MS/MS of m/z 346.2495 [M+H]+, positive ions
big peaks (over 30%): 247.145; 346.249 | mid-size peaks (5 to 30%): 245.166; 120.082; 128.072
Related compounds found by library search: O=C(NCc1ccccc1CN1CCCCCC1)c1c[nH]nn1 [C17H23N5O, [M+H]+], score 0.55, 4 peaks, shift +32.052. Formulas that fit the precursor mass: C20H31N3O2 (+1.7 ppm), C13H28FN9O (+6.2 ppm), C15H29F2N7 (-8.8 ppm); 15 CHNOPSFCl formulas within 10 ppm. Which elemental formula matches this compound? C20H31N3O2. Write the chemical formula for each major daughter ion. 247.145 C14H19N2O2+; 245.166 C15H21N2O+; 128.072 C6H10NO2+; 120.082 C8H10N+. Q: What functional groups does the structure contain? alcohol; tertiary amine; urea; benzene ring; piperidine. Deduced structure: CC1CCN(C(CNC(=O)N2CCCC(O)C2)c2ccccc2)CC1. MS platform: Bruker timsTOF Pro 2. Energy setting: 20 eV. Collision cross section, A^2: 186.1.
